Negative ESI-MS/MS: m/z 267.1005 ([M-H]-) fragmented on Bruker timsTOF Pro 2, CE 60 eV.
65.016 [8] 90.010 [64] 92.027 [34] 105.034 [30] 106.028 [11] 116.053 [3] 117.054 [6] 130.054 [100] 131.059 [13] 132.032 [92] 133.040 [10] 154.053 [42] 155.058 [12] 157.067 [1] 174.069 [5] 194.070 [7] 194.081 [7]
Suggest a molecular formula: C13H12N6O. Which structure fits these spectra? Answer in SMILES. NC(=O)Cc1ccc(Nc2ncnc3[nH]ncc23)cc1.
